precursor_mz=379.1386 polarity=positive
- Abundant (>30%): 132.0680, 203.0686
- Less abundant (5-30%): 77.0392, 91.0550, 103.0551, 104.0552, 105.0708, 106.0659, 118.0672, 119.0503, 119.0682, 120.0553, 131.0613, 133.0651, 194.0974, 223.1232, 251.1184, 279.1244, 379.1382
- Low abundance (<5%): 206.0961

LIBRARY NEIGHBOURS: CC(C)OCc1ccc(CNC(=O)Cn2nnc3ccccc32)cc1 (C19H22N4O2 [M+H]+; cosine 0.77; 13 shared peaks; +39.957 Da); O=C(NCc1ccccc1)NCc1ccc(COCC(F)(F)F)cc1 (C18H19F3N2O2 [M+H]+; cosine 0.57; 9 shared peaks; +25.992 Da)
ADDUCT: [M+H]+
CANDIDATE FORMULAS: C18H17F3N4O2 (+2.5 ppm), C20H23FO4S (+3.2 ppm), C21H24F2S2 (+6.8 ppm), C17H25Cl2FN2O2 (+9.6 ppm); 126 CHNOPSFCl formulas within 10 ppm
FORMULA: C18H17F3N4O2
GROUPS: amide, benzene ring, trifluoromethyl
SMILES: c1cc(COCC(F)(F)F)ccc1CNC(=O)Cn1nnc2ccccc21
INSTRUMENT: Bruker timsTOF Pro 2
COLLISION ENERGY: 20/40/60 eV combined
CCS: 173.0
